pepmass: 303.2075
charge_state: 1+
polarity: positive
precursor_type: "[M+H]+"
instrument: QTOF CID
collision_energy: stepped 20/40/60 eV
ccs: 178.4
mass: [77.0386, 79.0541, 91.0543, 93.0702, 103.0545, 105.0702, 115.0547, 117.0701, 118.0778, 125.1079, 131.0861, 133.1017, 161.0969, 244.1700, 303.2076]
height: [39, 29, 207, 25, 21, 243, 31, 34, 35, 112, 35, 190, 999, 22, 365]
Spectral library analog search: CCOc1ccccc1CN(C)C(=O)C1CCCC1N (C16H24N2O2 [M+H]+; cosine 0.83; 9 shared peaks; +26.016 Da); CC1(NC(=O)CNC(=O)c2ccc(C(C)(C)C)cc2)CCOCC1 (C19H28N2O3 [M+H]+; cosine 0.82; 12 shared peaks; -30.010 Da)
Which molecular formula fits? C18H26N2O2
Main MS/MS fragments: 161.0969 C11H13O+; 133.1017 C10H13+; 125.1079 C7H13N2+
Propose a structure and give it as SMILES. CNC(=O)C1(C)CCN(C(=O)c2cccc(C(C)(C)C)c2)C1
